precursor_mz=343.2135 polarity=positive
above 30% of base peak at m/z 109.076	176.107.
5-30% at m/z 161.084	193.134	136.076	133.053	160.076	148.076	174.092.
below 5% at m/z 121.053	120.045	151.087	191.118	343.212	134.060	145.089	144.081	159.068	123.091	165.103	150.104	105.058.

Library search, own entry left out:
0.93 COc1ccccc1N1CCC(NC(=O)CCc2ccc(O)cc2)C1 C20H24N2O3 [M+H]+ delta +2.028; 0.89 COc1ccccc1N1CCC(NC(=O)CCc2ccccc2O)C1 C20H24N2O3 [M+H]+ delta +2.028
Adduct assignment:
[M+H]+
Neutral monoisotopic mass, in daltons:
342.2056
Formulas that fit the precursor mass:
C19H26N4O2 (+1.9 ppm), C9H27FN10OS (-3.5 ppm), C14H27ClN8 (+4.4 ppm), C16H32F2O3S (+6.4 ppm), C12H31N4O5P (+8.8 ppm); 35 CHNOPSFCl formulas within 10 ppm
Which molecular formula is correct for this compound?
C19H26N4O2
Label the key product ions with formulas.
193.134 C11H17N2O+, 176.107 C11H14NO+, 160.076 C10H10NO+, 136.076 C8H10NO+, 109.076 C6H9N2+
Substructures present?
amide; methoxy; aniline nitrogen; benzene ring; pyrrolidine; pyrazole
What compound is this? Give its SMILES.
COc1ccccc1N1CCC(NC(=O)CCc2cnn(C)c2C)C1
Which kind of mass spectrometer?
Bruker timsTOF Pro 2
Energy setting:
40 eV
Collision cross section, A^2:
181.3
